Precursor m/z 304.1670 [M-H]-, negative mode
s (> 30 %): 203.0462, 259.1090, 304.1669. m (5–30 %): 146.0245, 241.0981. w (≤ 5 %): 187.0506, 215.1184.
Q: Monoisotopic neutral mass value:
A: 305.1739
Q: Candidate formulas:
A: C16H23N3O3 (+1.1 ppm), C13H24FN3O4 (-2.6 ppm), C9H20FN9O2 (+6.2 ppm), C14H22F3N3O (+9.1 ppm), C13H27N3O3S (-9.9 ppm); 16 CHNOPSFCl formulas within 10 ppm
Q: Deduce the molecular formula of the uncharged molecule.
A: C16H23N3O3
Q: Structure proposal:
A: CN(C)C(=O)Nc1cccc(C(=O)N2CC(O)C(C)(C)C2)c1
Q: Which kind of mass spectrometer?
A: Bruker timsTOF Pro 2
Q: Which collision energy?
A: 20 eV
Q: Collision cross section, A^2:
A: 175.4
